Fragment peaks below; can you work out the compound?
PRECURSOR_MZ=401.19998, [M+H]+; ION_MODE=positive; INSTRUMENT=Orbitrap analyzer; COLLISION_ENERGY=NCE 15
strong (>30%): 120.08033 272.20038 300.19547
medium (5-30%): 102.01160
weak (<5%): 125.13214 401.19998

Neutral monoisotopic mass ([M+H]+): 401.19998 - 1.0073 = 400.1927 Da
46 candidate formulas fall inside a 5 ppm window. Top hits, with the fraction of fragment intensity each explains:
C16H29ClN8S +0.7 ppm, 100%
C18H26F2N4O4 +1.2 ppm, 100%
C21H28N4O2S -1.5 ppm, 100%
Tied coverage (C21H28N4O2S / C16H29ClN8S). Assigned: C21H28N4O2S | -1.5 ppm | RDBE 10
Subformula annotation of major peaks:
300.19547 C19H26NO2+, loss of C2H3N3S
272.20038 C18H26NO+, loss of C3H3N3OS
120.08033 C8H10N+, loss of C13H19N3O2S; phenylalanine immonium
102.01160 C2H4N3S+, loss of C19H25NO2
Each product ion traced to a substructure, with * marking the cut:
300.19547 *C(=O)C(Cc1ccccc1)NC(=O)C1CCC(C(C)C)CC1
272.20038 *C(Cc1ccccc1)NC(=O)C1CCC(C(C)C)CC1
120.08033 *NC(*)Cc1ccccc1
102.01160 *Nc1nncs1
ID: CC(C)C1CCC(C(=O)NC(Cc2ccccc2)C(=O)Nc2nncs2)CC1  FORMULA: C21H28N4O2S
